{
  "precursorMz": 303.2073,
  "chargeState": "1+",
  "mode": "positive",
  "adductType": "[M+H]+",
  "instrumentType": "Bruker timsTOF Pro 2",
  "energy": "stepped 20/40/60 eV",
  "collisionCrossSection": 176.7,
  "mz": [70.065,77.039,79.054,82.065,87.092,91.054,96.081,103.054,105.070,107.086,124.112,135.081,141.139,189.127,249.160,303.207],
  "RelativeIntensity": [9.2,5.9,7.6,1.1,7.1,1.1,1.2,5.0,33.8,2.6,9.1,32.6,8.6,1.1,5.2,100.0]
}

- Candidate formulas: C11H26N8S (-0.3 ppm), C18H26N2O2 (+2.0 ppm), C13H26F4N2O (+6.3 ppm); 10 CHNOPSFCl formulas within 10 ppm
- Molecular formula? C18H26N2O2
- What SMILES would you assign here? COc1ccc(C)cc1CC(=O)NC1CCN(CC2CC2)C1
